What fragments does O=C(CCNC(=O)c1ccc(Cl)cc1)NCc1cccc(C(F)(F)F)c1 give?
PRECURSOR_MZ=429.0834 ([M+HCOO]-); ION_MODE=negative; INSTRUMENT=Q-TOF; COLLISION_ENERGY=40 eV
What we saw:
<peaks>
145.0264 28 = C7H4F3-
154.0057 100 = C7H5ClNO-
154.0109 22
173.0613 16
216.0626 23
216.0675 12
228.0625 85
228.0677 24
</peaks>
CCS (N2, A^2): 190.7
